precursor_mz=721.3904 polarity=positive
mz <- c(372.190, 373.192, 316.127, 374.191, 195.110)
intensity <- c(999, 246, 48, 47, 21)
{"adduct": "[2M+Na]+", "neutral_mass": "349.2002", "formula": "C18H27N3O4", "fragments": "372.190 C18H27N3NaO4+; 316.127 C14H19N3NaO4+", "groups": "amide, methoxy, pyridine, pyrrolidine", "smiles": "CNC(=O)C1(COC)CCCN1C(=O)c1cccnc1OCC(C)C", "instrument": "Bruker timsTOF Pro 2", "collision_energy": "stepped 20/40/60 eV", "ccs": "258.7"}
